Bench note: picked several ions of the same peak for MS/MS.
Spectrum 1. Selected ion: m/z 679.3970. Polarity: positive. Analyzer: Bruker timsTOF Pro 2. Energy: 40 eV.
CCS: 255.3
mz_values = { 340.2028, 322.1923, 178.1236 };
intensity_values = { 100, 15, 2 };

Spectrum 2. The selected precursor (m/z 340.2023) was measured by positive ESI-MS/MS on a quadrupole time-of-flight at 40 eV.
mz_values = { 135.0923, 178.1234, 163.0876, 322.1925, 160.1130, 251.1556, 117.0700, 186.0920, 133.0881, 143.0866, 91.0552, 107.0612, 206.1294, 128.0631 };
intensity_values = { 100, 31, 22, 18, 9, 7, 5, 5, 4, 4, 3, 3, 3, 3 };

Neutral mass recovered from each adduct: 339.1949 from 679.3970 as [2M+H]+; 339.1950 from 340.2023 as [M+H]+.
1. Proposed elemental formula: C20H25N3O2
2. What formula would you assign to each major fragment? from the [M+H]+ precursor, 322.1925 C20H24N3O+, 178.1234 C11H16NO+, 163.0876 C9H11N2O+, 160.1130 C11H14N+, 135.0923 C8H11N2+
3. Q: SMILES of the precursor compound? CC1(c2ccccc2)CN(C(=O)Cc2n[nH]c3c2CCCC3)CCO1
4. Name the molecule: 1-(2-methyl-2-phenylmorpholin-4-yl)-2-(4,5,6,7-tetrahydro-1H-indazol-3-yl)ethan-1-one
